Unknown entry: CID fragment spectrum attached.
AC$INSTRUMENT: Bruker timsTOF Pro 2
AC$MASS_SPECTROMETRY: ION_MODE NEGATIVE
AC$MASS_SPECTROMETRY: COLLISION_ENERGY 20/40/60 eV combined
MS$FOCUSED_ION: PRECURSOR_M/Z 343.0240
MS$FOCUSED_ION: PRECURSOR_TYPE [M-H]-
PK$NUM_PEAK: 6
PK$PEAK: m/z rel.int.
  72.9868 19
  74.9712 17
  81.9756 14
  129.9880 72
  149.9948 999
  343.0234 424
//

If [M-H]- is correct, the neutral compound is 343.0240 + 1.0073 = 344.0313 Da.
Of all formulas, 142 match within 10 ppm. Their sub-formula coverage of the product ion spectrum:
C14H9FN6S2 -0.4 ppm, 100%
C8H8F4N6O3S -0.6 ppm, 100%
C13H11ClF2N4OS +0.8 ppm, 100%
C15H15Cl2FN2S -1.2 ppm, 100%
C12H11F2N4O2PS +1.3 ppm, 100%
Tie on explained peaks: C13H11ClF2N4OS vs C14H9FN6S2. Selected C13H11ClF2N4OS at +0.8 ppm, RDBE 9.
Candidate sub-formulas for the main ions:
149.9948 C3H2F2N3S-, loss of C10H8ClNO
129.9880 C3HFN3S-, loss of C10H9ClFNO
Each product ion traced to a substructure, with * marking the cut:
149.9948 *Nc1nnc(C(F)F)s1
On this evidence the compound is 1-(5-chloro-2,3-dihydro-1H-inden-1-yl)-3-[5-(difluoromethyl)-1,3,4-thiadiazol-2-yl]urea (C13H11ClF2N4OS), SMILES O=C(Nc1nnc(C(F)F)s1)NC1CCc2cc(Cl)ccc21.
Spatial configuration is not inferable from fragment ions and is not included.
